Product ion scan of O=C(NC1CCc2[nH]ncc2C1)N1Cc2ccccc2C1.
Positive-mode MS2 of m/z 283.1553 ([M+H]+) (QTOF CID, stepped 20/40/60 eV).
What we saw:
large (30-100%): 121.0771 146.0610 283.1562. medium (5-30%): 77.0393 91.0549 93.0707 94.0661 117.0582 118.0659 119.0519 120.0816 163.0877 164.0833.
